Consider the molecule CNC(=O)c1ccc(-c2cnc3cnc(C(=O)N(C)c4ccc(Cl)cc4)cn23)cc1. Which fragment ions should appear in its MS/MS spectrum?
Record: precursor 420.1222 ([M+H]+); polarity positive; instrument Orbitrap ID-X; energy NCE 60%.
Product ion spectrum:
58.029, 20
167.061, 4
192.056, 4
193.064, 9
194.071, 33
196.087, 7
208.087, 4
220.051, 7
221.059, 100
250.085, 7
251.093, 14
269.104, 24
